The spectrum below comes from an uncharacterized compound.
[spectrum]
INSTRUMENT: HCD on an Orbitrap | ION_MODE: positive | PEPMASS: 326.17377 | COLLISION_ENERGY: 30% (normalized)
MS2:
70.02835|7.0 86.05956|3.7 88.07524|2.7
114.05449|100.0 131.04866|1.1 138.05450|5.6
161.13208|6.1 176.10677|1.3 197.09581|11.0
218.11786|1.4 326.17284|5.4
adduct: [M+H]+
neutral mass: 325.1678
precursor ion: C20H24NO3+
formula: C20H23NO3
rdbe: 10
smiles: Cc1ccc(C(CC(=O)N2CCOCC2)c2ccccc2)c(O)c1
